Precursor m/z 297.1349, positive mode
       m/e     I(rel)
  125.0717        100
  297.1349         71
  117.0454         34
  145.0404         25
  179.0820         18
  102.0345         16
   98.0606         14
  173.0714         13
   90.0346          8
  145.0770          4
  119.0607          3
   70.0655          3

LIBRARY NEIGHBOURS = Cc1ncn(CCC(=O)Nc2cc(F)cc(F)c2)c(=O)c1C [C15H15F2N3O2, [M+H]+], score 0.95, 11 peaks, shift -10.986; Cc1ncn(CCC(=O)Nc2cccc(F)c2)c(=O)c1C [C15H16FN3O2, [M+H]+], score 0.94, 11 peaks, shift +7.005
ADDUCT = [M+H]+
FORMULA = C16H16N4O2
FRAGMENTS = 145.0404 C8H5N2O+, 125.0717 C6H9N2O+, 117.0454 C7H5N2+
SMILES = Cc1ncn(CCC(=O)Nc2cccc(C#N)c2)c(=O)c1C
NAME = N-(3-cyanophenyl)-3-(4,5-dimethyl-6-oxo-1,6-dihydropyrimidin-1-yl)propanamide
INSTRUMENT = Bruker timsTOF Pro 2
COLLISION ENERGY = stepped 20/40/60 eV
CCS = 177.0
